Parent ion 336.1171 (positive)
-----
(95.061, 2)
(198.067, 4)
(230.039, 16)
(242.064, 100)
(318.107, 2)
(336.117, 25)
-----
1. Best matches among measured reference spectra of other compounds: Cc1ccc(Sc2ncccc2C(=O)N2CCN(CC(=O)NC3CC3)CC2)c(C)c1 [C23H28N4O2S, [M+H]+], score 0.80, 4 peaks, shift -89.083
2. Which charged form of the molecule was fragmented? [M+H]+
3. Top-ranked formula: C19H17N3OS
4. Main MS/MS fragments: 242.064 C14H12NOS+; 230.039 C11H8N3OS+; 198.067 C11H8N3O+
5. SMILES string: Cc1ccc(Sc2ncccc2C(=O)Nc2ccccn2)cc1C
6. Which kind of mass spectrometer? Bruker timsTOF Pro 2
7. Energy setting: 20 eV
8. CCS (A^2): 181.2
